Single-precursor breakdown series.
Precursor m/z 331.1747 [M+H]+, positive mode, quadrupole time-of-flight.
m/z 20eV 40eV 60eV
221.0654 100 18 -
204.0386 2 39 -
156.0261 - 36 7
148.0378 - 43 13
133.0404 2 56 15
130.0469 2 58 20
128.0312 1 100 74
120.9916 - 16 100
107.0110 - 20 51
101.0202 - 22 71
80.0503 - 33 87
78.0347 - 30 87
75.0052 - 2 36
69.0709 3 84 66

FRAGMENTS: 221.0654 C7H8F3N4O+; 204.0386 C7H5F3N3O+; 69.0709 C5H9+
FORMULA: C15H21F3N4O
SMILES: CC1(C)CCCCC1NC(=O)c1nnn(C2CC2)c1C(F)(F)F
